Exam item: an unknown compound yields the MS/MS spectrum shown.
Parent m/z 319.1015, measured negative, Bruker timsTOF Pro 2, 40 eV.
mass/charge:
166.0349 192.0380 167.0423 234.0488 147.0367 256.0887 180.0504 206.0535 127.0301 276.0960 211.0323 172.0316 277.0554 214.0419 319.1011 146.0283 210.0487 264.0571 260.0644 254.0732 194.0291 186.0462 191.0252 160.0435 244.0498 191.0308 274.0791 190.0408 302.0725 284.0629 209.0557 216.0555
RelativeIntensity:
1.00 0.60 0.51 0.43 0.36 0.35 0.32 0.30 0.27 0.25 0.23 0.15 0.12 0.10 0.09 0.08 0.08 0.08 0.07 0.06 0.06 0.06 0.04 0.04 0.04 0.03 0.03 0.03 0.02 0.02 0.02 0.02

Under [M-H]-, neutral M equals 319.1015 + 1.0073 = 320.1088 Da.
Mass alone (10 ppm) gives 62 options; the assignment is C15H14F2N4O2, error +0.9 ppm, RDBE 10.
How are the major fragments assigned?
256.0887 C14H11FN3O-, loss of CH2FNO
234.0488 C11H6F2N3O-, loss of C4H7NO
206.0535 C10H6F2N3-, loss of C5H7NO2
192.0380 C9H4F2N3-, loss of C6H9NO2
167.0423 C8H5F2N2-, loss of C7H8N2O2
166.0349 C8H4F2N2-, loss of C7H9N2O2
147.0367 C8H4FN2-, loss of C7H9FN2O2
Rough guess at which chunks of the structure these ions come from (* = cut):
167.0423 *c1ccc2[nH]c(C(F)F)nc2c1
166.0349 *c1ccc2[nH]c(C(F)F)nc2c1
Structure: NC(=O)C12CC(CN1C(=O)c1ccc3[nH]c(C(F)F)nc3c1)C2 (C15H14F2N4O2).
